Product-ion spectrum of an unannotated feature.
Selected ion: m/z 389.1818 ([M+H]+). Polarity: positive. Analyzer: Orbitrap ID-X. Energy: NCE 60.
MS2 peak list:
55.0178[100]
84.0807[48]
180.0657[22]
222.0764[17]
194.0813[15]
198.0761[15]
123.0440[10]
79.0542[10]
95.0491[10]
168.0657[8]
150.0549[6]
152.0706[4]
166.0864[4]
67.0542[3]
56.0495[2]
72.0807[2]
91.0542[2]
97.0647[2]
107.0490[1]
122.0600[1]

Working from [M+H]+: M = 389.1818 - 1.0073 = 388.1745 Da.
Entry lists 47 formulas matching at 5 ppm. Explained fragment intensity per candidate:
C19H24N4O5 -0.4 ppm, 100%
C14H25ClN8O3 +1.8 ppm, 100%
C12H24N10O3S -2.1 ppm, 100%
C13H25N8O4P +2.3 ppm, 100%
Equal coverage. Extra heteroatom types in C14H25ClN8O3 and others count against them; C19H24N4O5 stands (-0.4 ppm, RDBE 10).
Explaining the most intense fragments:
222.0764 C11H12NO4+, loss of C8H13N3O
194.0813 C10H12NO3+, loss of C9H13N3O2
180.0657 C9H10NO3+, loss of C10H15N3O2
123.0440 C7H7O2+, loss of C12H18N4O3
84.0807 C5H10N+, loss of C14H15N3O5; tetrahydropyridinium (piperidine type)
79.0542 C6H7+, loss of C13H18N4O5
55.0178 C3H3O+, loss of C16H22N4O4
Fragment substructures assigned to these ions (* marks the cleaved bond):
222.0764 *C(=O)CCN1C(=O)C2C3CCC(O3)C2C1=O
194.0813 *CCN1C(=O)C2C3CCC(O3)C2C1=O
180.0657 *CN1C(=O)C2C3CCC(O3)C2C1=O
84.0807 *C1CCCCN1*
The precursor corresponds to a C19H24N4O5 species with structure o1nc(C)nc1C1CCCCN1C(=O)CCN1C(=O)C2C3CCC(O3)C2C1=O.
